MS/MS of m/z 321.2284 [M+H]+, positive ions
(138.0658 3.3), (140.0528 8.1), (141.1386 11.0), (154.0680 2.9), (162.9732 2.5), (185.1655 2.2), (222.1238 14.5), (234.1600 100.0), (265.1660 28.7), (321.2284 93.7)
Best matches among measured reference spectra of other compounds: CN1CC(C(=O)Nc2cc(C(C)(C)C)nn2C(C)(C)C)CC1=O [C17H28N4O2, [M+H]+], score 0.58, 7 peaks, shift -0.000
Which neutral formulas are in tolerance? C17H28N4O2 (-0.3 ppm), C14H29FN4O3 (-3.9 ppm), C10H25FN10O (+4.5 ppm); 7 CHNOPSFCl formulas within 5 ppm
Predicted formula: C17H28N4O2
Fragment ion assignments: 265.1660 C13H21N4O2+, 234.1600 C13H20N3O+, 222.1238 C11H16N3O2+
Which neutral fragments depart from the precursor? C4H9NO (morpholine) to 234.1600
Which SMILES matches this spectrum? C1CN(CC2CCCCN2Cc2n[nH]c3c2COCC3)CCO1
Name: 4-{[1-({1H,4H,6H,7H-pyrano[4,3-c]pyrazol-3-yl}methyl)piperidin-2-yl]methyl}morpholine
Instrument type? Orbitrap ID-X
Energy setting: NCE 20
